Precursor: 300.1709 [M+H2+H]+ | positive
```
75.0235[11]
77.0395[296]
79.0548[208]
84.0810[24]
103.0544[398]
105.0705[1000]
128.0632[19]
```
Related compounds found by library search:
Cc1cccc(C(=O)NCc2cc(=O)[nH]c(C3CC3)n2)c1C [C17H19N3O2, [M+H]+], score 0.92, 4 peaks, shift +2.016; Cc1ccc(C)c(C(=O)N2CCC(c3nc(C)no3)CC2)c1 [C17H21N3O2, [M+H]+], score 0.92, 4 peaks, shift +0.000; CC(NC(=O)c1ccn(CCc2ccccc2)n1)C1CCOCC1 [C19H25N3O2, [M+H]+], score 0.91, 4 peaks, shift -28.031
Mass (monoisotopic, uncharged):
297.1477
Candidate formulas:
C17H19N3O2 (+0.8 ppm), C11H25Cl2N5 (-2.4 ppm), C15H24NO3P (-4.7 ppm), C13H15N9 (+9.9 ppm); 23 CHNOPSFCl formulas within 10 ppm
What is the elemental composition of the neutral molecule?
C17H19N3O2
Sum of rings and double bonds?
10
Please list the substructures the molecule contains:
amide; lactam; nitrile; benzene ring
2D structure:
N#Cc1ccc(CC(=O)NC2CCC(=O)NC2C2CC2)cc1
MS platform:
Bruker timsTOF Pro 2
Energy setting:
60 eV
Collision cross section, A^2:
164.5
